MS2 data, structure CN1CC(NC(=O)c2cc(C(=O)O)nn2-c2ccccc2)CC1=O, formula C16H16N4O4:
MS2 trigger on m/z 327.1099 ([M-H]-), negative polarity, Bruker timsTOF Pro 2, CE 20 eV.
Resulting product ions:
major (above 30% of base peak): 143.062 [C9H7N2-]	186.067 [C10H8N3O-]	187.052 [C10H7N2O2-]. moderate (5-30%): 65.999	159.057 [C9H7N2O-]	283.120 [C15H15N4O2-]	327.108 [C16H15N4O4-]. minor (below 5%): 93.011	116.050	145.040	189.103	256.108 [C14H14N3O2-].
